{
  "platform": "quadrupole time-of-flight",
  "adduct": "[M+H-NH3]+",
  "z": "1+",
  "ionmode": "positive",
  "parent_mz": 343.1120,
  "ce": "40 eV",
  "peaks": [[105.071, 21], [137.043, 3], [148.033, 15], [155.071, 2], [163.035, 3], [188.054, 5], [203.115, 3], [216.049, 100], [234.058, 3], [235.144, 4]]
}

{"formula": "C18H21N3O3S", "fragments": "216.049 C12H10NOS+, 188.054 C11H10NS+, 105.071 C8H9+", "smiles": "Cc1ccc(Cc2nc(C(=O)N3CCOC(C)C3C(N)=O)cs2)cc1"}
